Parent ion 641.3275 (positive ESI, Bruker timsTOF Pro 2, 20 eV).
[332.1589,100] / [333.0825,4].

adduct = [2M+Na]+
formula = C15H23N3O4
